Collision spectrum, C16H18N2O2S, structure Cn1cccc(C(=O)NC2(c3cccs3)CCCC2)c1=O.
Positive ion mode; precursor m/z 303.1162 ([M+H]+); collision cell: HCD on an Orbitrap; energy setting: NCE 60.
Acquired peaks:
190.086:5 C11H12NO2+;165.037:3 C9H9OS+;151.057:36 C9H11S+;136.039:15 C7H6NO2+;108.044:4 C6H6NO+;106.065:3;97.010:100 C5H5S+;96.044:5 C5H6NO+;80.049:4 C5H6N+;79.021:6;78.033:3 C5H4N+;67.054:30 C5H7+;62.018:6;61.010:6;53.038:6 C4H5+;46.995:2
